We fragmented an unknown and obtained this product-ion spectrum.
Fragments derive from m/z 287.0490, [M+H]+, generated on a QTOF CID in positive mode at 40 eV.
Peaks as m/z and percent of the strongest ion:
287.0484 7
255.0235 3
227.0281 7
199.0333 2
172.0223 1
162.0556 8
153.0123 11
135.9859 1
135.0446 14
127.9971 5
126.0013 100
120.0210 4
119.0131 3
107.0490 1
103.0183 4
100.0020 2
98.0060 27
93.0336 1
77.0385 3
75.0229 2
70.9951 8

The [M+H]+ assignment implies a neutral mass of 287.0490 - 1.0073 = 286.0417 Da.
52 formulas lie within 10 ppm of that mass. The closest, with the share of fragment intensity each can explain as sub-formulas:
C14H10N2O3S +1.8 ppm, 96%
C11H11FN2O4S -2.2 ppm, 93%
C8H11N6O2PS +5.4 ppm, 96%
Result: C14H10N2O3S (+1.8 ppm, RDBE 11). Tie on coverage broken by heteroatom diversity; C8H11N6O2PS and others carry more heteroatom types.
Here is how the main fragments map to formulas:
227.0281 C12H7N2OS+, loss of C2H4O2
153.0123 C6H5N2OS+, loss of C8H6O2
135.0446 C8H7O2+, loss of C6H4N2OS
120.0210 C7H4O2+, loss of C7H7N2OS
119.0131 C7H3O2+, loss of C7H8N2OS
103.0183 C7H3O+, loss of C7H8N2O2S
Bond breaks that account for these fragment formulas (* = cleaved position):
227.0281 *c1cccc(Oc2ncnc3ccsc23)c1
153.0123 *Oc1ncnc2ccsc12
135.0446 *c1cccc(C(=O)OC)c1
103.0183 *C(=O)c1cccc(*)c1
Answer: C14H10N2O3S, s1ccc2ncnc(Oc3cccc(C(=O)OC)c3)c12
